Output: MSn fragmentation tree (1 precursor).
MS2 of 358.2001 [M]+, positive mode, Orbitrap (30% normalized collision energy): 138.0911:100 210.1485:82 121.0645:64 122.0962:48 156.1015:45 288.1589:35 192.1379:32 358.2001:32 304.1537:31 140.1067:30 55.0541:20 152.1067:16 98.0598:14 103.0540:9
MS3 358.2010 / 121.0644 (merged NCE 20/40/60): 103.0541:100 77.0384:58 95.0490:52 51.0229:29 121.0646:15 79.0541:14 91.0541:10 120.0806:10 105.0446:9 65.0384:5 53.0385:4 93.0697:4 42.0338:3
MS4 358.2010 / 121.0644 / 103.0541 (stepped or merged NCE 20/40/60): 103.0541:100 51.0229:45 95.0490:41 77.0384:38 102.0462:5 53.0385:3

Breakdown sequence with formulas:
C21H28NO4+, minus C13H19NO3 gives C8H9O+, minus H2O gives C8H7+
FORMULA	C21H28NO4+
SMILES	C[N+]1(CC2CC2)C2CC(OC(=O)C(CO)c3ccccc3)CC1C1OC12
NAME	cimetropium
